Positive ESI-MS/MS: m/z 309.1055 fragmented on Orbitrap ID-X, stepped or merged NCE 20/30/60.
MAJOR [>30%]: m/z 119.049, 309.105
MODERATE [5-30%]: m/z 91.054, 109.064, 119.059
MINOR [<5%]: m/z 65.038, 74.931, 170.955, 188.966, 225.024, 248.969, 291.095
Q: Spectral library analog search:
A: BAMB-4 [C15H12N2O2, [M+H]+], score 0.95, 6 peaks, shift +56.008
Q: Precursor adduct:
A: [M+H]+
Q: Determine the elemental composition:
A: C18H16N2OS
Q: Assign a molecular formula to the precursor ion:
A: C18H17N2OS+
Q: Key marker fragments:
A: 91.054 = benzyl/tropylium
Q: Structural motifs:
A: amide, benzene ring, thiazole
Q: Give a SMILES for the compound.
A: Cc1ccc(C(=O)Nc2ncc(Cc3ccccc3)s2)cc1
